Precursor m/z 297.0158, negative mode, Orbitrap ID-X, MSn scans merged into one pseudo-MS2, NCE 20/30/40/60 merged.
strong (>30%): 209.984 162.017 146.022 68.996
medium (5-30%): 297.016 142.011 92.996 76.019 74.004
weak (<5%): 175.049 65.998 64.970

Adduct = [M-H]-
Formula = C9H9F3N2O4S
Groups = carboxylic acid; sulfonamide; pyridine; trifluoromethyl
Smiles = FC(F)(F)c1ccc(S(=O)(=O)N(C)CC(=O)O)cn1
